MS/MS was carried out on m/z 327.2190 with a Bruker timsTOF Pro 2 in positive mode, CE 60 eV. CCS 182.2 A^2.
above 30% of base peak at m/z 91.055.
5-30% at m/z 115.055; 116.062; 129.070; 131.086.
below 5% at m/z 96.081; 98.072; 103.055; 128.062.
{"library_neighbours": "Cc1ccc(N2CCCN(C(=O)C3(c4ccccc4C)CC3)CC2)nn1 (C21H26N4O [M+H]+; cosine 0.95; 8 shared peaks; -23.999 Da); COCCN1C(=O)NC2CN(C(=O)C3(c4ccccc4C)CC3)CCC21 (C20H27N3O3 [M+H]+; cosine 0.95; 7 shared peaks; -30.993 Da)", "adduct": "[M+H]+", "neutral_mass": "326.2107", "candidate_formulas": "C16H27FN4O2 (-0.2 ppm), C11H28ClFN8 (+2.4 ppm), C19H26N4O (+3.3 ppm), C14H32FN2O3P (-5.3 ppm), C12H23FN10 (+8.0 ppm); 19 CHNOPSFCl formulas within 10 ppm", "formula": "C19H26N4O", "fragments": "131.086 C10H11+, 129.070 C10H9+, 128.062 C10H8+, 116.062 C9H8+, 115.055 C9H7+, 91.055 C7H7+", "rdbe": "9", "name": "1-(2-methyl-3-phenylprop-2-en-1-yl)-3-[(4-methyl-4H-1,2,4-triazol-3-yl)methyl]piperidin-3-ol", "smiles": "CC(=Cc1ccccc1)CN1CCCC(O)(Cc2nncn2C)C1"}
